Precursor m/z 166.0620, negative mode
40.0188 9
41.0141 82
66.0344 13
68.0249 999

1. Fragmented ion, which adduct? [M-H]-
2. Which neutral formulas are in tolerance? C7H9N3O2 (-1.2 ppm)
3. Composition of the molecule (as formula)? C7H9N3O2
4. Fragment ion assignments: 68.0249 C2H2N3-
5. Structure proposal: O=C(O)C1CC(n2ccnn2)C1
6. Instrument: Orbitrap ID-X
7. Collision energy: NCE 60
